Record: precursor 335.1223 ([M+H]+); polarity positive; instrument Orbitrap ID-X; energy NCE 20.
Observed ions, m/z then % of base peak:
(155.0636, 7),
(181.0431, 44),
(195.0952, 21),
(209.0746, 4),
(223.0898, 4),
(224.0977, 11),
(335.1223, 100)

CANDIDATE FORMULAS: C17H19FN2O2S (-0.3 ppm), C17H16F6 (-1.8 ppm), C20H18N2OS (+3.1 ppm); 35 CHNOPSFCl formulas within 5 ppm
FORMULA: C17H19FN2O2S
FRAGMENTS: 224.0977 C11H16N2OS+; 195.0952 C10H15N2S+; 181.0431 C8H9N2OS+
RDBE: 9
SMILES: CCC(Oc1ccc(F)cc1)C(=O)Nc1nc2c(s1)CCCC2
